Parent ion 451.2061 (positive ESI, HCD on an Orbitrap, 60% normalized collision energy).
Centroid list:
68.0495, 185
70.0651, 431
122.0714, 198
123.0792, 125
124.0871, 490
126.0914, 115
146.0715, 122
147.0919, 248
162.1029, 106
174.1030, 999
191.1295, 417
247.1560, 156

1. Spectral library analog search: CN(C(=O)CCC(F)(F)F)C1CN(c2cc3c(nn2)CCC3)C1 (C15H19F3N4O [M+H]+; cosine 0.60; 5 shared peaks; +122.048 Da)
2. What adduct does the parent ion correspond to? [M+H]+
3. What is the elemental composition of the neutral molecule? C21H25F3N6O2
4. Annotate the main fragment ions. 191.1295 C10H15N4+; 174.1030 C10H12N3+; 70.0651 C4H8N+
5. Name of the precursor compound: Leniolisib
6. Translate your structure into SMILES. n1cc(N2CCc3ncnc(NC4CCN(C(=O)CC)C4)c3C2)cc(C(F)(F)F)c1OC
